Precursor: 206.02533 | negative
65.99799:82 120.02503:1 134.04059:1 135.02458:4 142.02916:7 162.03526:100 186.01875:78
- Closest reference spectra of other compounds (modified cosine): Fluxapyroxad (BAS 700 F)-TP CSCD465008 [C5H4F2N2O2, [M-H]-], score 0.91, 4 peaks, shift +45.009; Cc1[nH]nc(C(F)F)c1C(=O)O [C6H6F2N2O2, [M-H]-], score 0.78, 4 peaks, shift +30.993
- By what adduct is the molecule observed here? [M-H]-
- Which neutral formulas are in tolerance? C6H5N7S (-0.5 ppm), C8H8F3NS (-1.7 ppm), C10H6FNO3 (-2.7 ppm); 6 CHNOPSFCl formulas within 5 ppm
- What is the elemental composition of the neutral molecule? C10H6FNO3
- Deduced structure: O=C(O)c1cnoc1-c1ccccc1F
- Compound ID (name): 5-(2-fluorophenyl)-1,2-oxazole-4-carboxylic acid
- Instrument: Orbitrap ID-X
- Collision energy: NCE 15
